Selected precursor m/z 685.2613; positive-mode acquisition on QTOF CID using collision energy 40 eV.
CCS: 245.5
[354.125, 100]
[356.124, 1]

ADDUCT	[2M+Na]+
FORMULA	C17H21N3O2S
PRECURSOR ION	C34H42N6NaO4S2+
